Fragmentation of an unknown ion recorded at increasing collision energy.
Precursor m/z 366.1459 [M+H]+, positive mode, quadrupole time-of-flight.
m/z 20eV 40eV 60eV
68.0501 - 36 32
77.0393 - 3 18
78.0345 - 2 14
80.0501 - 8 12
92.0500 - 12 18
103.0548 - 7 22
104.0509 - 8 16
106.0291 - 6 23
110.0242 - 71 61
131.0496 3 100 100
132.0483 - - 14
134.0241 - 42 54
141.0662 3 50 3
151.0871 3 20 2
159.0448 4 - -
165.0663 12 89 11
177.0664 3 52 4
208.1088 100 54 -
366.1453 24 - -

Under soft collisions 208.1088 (C10H14N3O2+) leads; under hard collisions 131.0496 (C9H7O+) leads.
Question: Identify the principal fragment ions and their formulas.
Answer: 208.1088 C10H14N3O2+, 177.0664 C9H9N2O2+, 165.0663 C8H9N2O2+, 151.0871 C8H11N2O+, 141.0662 C6H9N2O2+, 134.0241 C7H4NO2+, 131.0496 C9H7O+, 110.0242 C5H4NO2+
Question: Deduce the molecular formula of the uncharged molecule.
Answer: C20H19N3O4
Question: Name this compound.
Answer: 5-{2-[2-(1-benzofuran-2-yl)acetyl]-2-azabicyclo[2.1.1]hexan-5-yl}-N-methyl-1,3-oxazole-4-carboxamide
Question: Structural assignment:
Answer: CNC(=O)c1ncoc1C1C2CC1N(C(=O)Cc1cc3ccccc3o1)C2
